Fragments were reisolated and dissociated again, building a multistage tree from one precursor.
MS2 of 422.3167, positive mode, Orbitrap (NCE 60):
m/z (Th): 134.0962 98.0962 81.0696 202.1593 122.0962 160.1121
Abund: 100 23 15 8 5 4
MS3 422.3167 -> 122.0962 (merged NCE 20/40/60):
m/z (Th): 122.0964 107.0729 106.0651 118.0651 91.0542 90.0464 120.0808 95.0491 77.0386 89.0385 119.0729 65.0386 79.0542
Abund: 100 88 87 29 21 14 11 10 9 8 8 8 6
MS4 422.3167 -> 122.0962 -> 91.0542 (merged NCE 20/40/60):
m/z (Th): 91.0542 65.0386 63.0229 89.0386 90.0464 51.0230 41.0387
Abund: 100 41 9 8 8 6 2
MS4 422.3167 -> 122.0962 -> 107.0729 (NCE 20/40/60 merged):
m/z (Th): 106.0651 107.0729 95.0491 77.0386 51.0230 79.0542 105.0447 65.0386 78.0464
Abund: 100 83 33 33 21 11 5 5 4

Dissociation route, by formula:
C27H40N3O+ -(C19H28N2O)-> C8H12N+ -(CH5N)-> C7H7+
C27H40N3O+ -(C19H28N2O)-> C8H12N+ -(CH3)-> C7H9N+
{"adduct": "[M+H]+", "formula": "C27H39N3O", "class": "N-phenylureas", "smiles": "CC(C)c1cccc(C(C)C)c1NC(=O)NCC1(c2ccc(N(C)C)cc2)CCCC1", "name": "Nevanimibe"}
